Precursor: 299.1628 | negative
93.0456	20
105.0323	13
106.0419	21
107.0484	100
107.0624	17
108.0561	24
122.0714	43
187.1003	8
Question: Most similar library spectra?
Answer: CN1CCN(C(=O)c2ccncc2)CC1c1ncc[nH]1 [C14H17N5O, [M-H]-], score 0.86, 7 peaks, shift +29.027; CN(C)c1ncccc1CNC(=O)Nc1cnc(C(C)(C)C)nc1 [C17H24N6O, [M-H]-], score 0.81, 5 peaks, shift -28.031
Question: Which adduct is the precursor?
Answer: [M-H]-
Question: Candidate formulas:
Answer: C15H20N6O (+0.7 ppm), C15H28N2S2 (+2.3 ppm), C14H24F4O2 (-3.9 ppm), C9H22F2N6O3 (-6.9 ppm); 22 CHNOPSFCl formulas within 10 ppm
Question: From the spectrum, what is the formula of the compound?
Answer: C15H20N6O
Question: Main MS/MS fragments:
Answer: 122.0714 C6H8N3-, 108.0561 C5H6N3-, 106.0419 C5H4N3-
Question: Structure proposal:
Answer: Cc1cc(C(=O)N2CCN(C)C(c3ncc[nH]3)C2)nc(C)n1
Question: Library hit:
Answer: 4-[3-(1H-imidazol-2-yl)-4-methylpiperazine-1-carbonyl]-2,6-dimethylpyrimidine
Question: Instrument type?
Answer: Bruker timsTOF Pro 2
Question: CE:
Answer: 60 eV
Question: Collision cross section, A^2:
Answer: 170.8
